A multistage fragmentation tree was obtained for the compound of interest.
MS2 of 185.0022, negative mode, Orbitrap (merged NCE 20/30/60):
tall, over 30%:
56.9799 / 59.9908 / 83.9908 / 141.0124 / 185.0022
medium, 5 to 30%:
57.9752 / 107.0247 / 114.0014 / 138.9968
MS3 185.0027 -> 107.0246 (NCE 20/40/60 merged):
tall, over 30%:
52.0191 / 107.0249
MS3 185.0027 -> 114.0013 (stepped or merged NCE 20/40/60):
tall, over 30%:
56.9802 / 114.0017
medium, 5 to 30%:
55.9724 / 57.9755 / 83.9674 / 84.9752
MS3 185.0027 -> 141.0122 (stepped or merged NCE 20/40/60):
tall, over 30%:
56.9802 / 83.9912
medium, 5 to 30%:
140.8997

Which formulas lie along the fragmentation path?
C6H5N2O3S- -(C2HNO2)-> C4H4NOS-
C6H5N2O3S- -(CO2)-> C5H5N2OS-
Selected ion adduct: [M-H]-
What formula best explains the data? C6H6N2O3S
Give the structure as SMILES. O=C(O)CNC(=O)c1cscn1
